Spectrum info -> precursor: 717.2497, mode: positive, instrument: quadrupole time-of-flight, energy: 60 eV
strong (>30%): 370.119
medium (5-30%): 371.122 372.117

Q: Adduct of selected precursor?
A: [2M+Na]+
Q: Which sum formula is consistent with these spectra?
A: C17H21N3O3S
Q: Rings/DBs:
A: 9
